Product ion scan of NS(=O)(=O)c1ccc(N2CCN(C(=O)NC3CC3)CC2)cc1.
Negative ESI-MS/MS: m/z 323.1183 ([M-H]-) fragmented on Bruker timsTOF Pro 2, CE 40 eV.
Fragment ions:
78.9737 = 22 "HNO2S-"
79.9811 = 22 "H2NO2S-"
119.0610 = 27 "C7H7N2-"
132.0688 = 142
170.0156 = 39 "C6H6N2O2S-"
171.0222 = 23 "C6H7N2O2S-"
176.1192 = 29 "C10H14N3-"
183.0233 = 214 "C7H7N2O2S-"
185.0385 = 27 "C7H9N2O2S-"
197.0384 = 33 "C8H9N2O2S-"
240.0818 = 1000 "C10H14N3O2S-"
CCS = 192.3
